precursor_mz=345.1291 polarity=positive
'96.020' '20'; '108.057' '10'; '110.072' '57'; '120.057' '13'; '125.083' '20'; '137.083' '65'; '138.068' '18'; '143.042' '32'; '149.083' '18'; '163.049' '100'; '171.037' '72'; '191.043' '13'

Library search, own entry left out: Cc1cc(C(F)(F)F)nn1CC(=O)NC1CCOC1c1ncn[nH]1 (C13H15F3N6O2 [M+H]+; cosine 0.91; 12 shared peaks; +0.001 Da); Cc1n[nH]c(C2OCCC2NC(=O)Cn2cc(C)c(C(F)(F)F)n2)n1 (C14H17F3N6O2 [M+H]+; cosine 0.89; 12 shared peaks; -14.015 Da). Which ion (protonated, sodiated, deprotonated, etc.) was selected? [M+H]+. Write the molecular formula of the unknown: C13H15F3N6O2. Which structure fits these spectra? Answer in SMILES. Cc1cn(CC(=O)NC2CCOC2c2ncn[nH]2)nc1C(F)(F)F. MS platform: Bruker timsTOF Pro 2. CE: 40 eV. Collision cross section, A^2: 168.6.
